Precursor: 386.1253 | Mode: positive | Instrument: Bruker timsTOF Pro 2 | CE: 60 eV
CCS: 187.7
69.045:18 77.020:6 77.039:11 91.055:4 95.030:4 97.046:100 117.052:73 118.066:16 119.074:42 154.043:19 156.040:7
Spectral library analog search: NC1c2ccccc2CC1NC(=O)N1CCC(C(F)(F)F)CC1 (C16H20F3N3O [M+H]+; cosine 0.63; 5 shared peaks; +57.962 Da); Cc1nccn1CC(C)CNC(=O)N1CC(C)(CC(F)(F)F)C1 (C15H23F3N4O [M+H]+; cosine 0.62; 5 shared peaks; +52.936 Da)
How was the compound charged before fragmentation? [M+H]+
Molecule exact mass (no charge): 385.1169
What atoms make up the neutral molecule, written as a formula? C18H19ClF3N3O
Write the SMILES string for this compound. O=C(NCC(c1ccc(Cl)cc1)n1ccnc1)C1CCCC1C(F)(F)F
